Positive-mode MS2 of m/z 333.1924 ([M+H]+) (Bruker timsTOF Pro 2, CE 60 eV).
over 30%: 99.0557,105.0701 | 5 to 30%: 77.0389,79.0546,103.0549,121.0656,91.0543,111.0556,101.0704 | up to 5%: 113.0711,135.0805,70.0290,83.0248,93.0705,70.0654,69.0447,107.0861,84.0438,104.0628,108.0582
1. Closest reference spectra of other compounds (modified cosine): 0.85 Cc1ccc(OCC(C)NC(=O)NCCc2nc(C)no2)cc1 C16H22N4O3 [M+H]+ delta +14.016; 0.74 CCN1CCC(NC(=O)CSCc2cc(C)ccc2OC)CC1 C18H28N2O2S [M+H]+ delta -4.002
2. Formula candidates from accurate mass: C17H24N4O3 (+0.9 ppm), C17H32O2S2 (+2.3 ppm), C13H28F3N2O2P (+3.2 ppm); 25 CHNOPSFCl formulas within 10 ppm
3. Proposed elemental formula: C17H24N4O3
4. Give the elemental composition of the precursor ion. C17H25N4O3+
5. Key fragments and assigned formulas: 105.0701 C8H9+, 103.0549 C8H7+, 99.0557 C4H7N2O+, 79.0546 C6H7+, 77.0389 C6H5+
6. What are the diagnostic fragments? 77.0389 = phenyl
7. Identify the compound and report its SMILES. Cc1noc(CCNC(=O)NC(C)COc2c(C)cccc2C)n1
